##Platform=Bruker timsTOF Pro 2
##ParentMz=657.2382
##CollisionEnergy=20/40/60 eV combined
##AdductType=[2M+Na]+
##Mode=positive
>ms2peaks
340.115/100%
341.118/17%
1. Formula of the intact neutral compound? C15H18F3NO3
